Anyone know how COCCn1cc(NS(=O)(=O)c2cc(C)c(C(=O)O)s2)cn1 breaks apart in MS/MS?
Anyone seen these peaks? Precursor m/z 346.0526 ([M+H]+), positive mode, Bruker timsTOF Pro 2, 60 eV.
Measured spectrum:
# s (>30%)
96.056 [C4H6N3+]	129.045	155.061	222.085	248.101
# m (5-30%)
69.045 [C3H5N2+]	70.995	81.045 [C4H5N2+]	82.054 [C4H6N2+]	86.059	94.995 [C5H3S+]	102.034	108.057 [C5H6N3+]	179.042	182.072	202.077	208.087
Ion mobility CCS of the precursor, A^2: 180.3
